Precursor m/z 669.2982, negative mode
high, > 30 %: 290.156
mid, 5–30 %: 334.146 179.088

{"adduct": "[2M-H]-", "formula": "C18H22FNO4", "precursor_ion": "C36H43F2N2O8-", "fragments": "334.146 C18H21FNO4-; 290.156 C17H21FNO2-; 179.088 C11H12FO-", "smiles": "O=C(O)C1CCCN(C(=O)c2ccc(F)c(COCC3CC3)c2)C1", "instrument": "Bruker timsTOF Pro 2", "collision_energy": "60 eV", "ccs": "249.0"}
